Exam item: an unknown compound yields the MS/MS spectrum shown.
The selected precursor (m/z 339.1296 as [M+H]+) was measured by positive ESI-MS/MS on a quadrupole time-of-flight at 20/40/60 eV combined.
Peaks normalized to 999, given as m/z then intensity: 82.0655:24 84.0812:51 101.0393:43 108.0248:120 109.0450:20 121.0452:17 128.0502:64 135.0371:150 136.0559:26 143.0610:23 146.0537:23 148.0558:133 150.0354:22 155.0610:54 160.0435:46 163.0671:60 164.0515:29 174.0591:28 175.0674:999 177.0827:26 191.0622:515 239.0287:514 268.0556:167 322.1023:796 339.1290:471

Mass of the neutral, [M+H]+ basis: 339.1296 - 1.0073 = 338.1223 Da
Mass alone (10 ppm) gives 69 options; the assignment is C15H19FN4O2S, error +3.1 ppm, RDBE 8.
Fragment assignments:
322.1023 C15H17FN3O2S+, loss of ammonia (H3N)
268.0556 C11H11FN3O2S+, loss of C4H9N
239.0287 C10H8FN2O2S+, loss of C5H12N2
175.0674 C10H8FN2+, loss of C5H12N2O2S
163.0671 C9H8FN2+, loss of C6H12N2O2S
Final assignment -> 1-{1-[3-fluoro-4-(4-methyl-1H-pyrazol-1-yl)benzenesulfonyl]pyrrolidin-2-yl}methanamine, C15H19FN4O2S, Cc1cnn(-c2ccc(S(=O)(=O)N3CCCC3CN)cc2F)c1
